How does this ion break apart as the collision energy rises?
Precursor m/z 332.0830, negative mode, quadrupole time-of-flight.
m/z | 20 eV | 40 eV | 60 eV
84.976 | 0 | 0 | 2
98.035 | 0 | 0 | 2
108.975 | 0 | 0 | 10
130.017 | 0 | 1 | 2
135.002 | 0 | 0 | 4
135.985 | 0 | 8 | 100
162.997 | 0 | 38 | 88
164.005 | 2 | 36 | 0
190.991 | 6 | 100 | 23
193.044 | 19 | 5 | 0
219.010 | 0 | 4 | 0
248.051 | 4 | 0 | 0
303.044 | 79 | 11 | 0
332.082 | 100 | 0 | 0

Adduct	[M-H]-
Fragments	303.044 C12H9N5O3S-, 193.044 C9H9N2OS-, 190.991 C8H3N2O2S-, 162.997 C7H3N2OS-
Formula	C14H15N5O3S
Smiles	CCOc1ccc2nc(NC(=O)Cn3ncn(C)c3=O)sc2c1
